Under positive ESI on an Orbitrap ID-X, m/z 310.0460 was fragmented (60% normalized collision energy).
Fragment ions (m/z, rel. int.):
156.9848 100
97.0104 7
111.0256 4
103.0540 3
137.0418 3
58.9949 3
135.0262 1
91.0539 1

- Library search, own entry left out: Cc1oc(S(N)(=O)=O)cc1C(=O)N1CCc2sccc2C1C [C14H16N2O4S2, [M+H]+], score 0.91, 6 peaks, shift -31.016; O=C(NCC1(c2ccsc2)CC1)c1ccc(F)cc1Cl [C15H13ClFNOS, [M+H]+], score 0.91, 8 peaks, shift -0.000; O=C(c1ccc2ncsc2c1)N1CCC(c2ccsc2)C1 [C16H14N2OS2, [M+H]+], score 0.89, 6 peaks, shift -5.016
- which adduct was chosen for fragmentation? [M+H]+
- Formula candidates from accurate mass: C21H5F2N (-0.9 ppm), C15H13ClFNOS (-1.0 ppm), C8H13ClN5O4P (-2.1 ppm), C12H11ClF3NO3 (+2.5 ppm), C10H8ClN7O3 (+3.3 ppm); 34 CHNOPSFCl formulas within 5 ppm
- Molecular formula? C15H13ClFNOS
- Anyone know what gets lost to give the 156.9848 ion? C8H11NS
- What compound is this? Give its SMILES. O=C(c1ccc(F)cc1Cl)N1CCC(c2cccs2)C1
